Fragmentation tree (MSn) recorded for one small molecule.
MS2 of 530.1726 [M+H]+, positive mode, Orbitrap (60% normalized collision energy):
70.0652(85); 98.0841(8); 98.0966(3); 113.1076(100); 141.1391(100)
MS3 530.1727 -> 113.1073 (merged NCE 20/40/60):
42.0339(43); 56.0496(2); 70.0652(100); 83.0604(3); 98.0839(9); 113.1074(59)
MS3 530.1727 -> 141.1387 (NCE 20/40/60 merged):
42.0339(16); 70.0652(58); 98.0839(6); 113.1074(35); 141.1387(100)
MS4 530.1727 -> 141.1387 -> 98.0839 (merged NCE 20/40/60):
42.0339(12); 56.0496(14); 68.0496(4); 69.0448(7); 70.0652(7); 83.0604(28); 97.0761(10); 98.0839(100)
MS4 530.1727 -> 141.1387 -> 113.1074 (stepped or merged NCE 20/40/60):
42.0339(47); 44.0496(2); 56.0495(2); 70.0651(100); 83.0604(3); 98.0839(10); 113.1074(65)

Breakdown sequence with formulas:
C26H30Cl2N5O3+ -(C20H17Cl2N3O3)-> C6H13N2+
C26H30Cl2N5O3+ -(C18H13Cl2N3O3)-> C8H17N2+ -(C3H7)-> C5H10N2+
C26H30Cl2N5O3+ -(C18H13Cl2N3O3)-> C8H17N2+ -(C2H4)-> C6H13N2+
Chemical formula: C26H29Cl2N5O3
Into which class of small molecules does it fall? Organoheterocyclic compounds > Quinolines and derivatives > Aminoquinolines and derivatives
What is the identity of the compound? Bosutinib
Can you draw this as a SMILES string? COc1cc(Nc2c(C#N)cnc3cc(OCCCN4CCN(C)CC4)c(OC)cc23)c(Cl)cc1Cl
